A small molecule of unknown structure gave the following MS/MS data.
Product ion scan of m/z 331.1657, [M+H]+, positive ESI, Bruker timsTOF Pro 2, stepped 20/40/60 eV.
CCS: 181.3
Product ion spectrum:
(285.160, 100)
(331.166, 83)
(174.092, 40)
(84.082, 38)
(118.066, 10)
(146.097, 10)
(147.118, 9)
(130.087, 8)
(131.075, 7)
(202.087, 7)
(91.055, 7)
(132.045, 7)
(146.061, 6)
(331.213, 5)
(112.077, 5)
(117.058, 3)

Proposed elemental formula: C18H22N2O4
Give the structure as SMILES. C1CC(C(=O)N2CCC(C)(C(=O)O)C2)C(=O)N1c1ccc(C)cc1
